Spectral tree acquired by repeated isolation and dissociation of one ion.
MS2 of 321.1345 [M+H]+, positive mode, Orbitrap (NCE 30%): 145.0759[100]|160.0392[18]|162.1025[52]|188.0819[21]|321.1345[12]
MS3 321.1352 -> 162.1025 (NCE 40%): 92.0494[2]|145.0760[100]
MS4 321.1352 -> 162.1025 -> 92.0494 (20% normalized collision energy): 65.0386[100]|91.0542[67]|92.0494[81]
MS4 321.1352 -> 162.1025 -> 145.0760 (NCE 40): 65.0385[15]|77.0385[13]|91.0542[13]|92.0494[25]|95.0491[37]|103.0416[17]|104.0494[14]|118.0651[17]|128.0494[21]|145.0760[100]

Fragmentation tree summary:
C18H17N4O2+ -(C9H5NO2)-> C9H12N3+ -(C3H6N2)-> C6H6N+
C18H17N4O2+ -(C9H5NO2)-> C9H12N3+ -(H3N)-> C9H9N2+
{"formula": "C18H16N4O2", "smiles": "Cn1c(CNC(=O)Cc2noc3ccccc23)nc2ccccc21"}
